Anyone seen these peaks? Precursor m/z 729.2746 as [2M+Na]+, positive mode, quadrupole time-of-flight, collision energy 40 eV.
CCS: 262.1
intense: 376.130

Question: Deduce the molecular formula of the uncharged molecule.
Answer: C16H23N3O4S
Question: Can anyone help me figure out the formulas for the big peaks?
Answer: 376.130 C16H23N3NaO4S+
Question: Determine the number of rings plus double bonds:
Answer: 7
